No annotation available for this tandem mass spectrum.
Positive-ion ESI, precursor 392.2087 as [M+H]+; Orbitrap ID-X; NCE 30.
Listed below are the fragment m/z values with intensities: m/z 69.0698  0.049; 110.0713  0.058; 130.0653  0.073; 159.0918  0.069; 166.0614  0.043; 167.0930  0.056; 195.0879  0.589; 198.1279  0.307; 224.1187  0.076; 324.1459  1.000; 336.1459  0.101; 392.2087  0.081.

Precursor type [M+H]+; M(neutral) = 392.2087 - 1.0073 = 391.2014 Da.
34 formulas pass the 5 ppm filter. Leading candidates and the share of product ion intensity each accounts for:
C13H27FN9O2P +1.2 ppm, 100%
C22H25N5O2 +1.5 ppm, 100%
C22H33NOS2 +2.7 ppm, 87%
C12H31F2N7OS2 +3.7 ppm, 80%
Equal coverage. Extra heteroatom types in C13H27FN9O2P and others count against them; C22H25N5O2 stands (+1.5 ppm, RDBE 13).
Observed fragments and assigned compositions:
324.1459 C17H18N5O2+, loss of C5H8
224.1187 C14H14N3+, loss of C8H12N2O2
198.1279 C14H16N+, loss of C8H10N4O2
195.0879 C8H11N4O2+, loss of C14H15N
167.0930 C7H11N4O+, loss of C15H15NO
159.0918 C10H11N2+, loss of C12H15N3O2
130.0653 C9H8N+, loss of C13H18N4O2
110.0713 C5H8N3+, loss of C17H18N2O2; histidine immonium
69.0698 C5H9+, loss of C17H17N5O2
Name: 3,12-Dihydroroquefortine; Formula: C22H25N5O2; SMILES: C=CC(C)(C)C12CC3C(=O)NC(Cc4cnc[nH]4)C(=O)N3C1Nc1ccccc12
Compound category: Pyrroloindoles
